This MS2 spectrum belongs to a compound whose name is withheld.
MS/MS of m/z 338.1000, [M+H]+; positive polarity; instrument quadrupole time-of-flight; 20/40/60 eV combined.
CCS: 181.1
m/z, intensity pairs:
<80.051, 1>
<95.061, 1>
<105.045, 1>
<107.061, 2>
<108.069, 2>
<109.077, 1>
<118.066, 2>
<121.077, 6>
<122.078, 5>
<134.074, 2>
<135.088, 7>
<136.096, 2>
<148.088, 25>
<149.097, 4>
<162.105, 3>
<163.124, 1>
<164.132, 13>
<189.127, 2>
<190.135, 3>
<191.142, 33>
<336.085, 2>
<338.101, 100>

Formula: C15H19N3O2S2
Smiles: Cc1cc(NS(=O)(=O)c2ccsc2)cnc1N1CCCCC1
